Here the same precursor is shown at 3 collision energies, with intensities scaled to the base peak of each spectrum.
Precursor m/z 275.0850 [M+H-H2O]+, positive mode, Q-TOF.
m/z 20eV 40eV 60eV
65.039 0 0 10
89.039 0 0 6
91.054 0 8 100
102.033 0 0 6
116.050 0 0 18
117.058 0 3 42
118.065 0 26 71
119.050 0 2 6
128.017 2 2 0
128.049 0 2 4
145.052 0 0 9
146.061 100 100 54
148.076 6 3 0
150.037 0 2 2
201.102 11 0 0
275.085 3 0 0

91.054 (C7H7+) becomes the base peak at high energy, while 146.061 (C9H8NO+) holds that role at low energy.
1. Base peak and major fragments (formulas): 146.061 C9H8NO+, 118.065 C8H8N+, 117.058 C8H7N+, 116.050 C8H6N+, 91.054 C7H7+
2. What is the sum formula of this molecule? C14H16N2O3S
3. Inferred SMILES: Cc1ccc(NC(=O)CS(=O)Cc2cc(C)on2)cc1
